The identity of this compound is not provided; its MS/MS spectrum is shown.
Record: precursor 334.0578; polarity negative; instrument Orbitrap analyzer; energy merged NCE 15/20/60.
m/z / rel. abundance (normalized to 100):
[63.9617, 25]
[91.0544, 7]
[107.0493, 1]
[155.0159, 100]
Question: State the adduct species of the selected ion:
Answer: [M-H]-
Question: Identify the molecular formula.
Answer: C16H17NO3S2
Question: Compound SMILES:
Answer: COc1cccc(C(=S)NCS(=O)(=O)c2ccc(C)cc2)c1
Question: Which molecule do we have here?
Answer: 3-methoxy-N-[(4-methylphenyl)sulfonylmethyl]benzenecarbothioamide
